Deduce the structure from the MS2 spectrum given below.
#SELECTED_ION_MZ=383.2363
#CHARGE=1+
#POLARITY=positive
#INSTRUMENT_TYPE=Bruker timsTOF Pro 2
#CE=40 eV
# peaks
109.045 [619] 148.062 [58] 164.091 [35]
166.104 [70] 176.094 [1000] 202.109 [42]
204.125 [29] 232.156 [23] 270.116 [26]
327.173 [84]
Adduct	[M+H]+
Formula	C21H27FN6
Name	1-{1-tert-butyl-1H-pyrazolo[3,4-d]pyrimidin-4-yl}-4-[(4-fluorophenyl)methyl]-1,4-diazepane
Smiles	CC(C)(C)n1ncc2c(N3CCCN(Cc4ccc(F)cc4)CC3)ncnc21
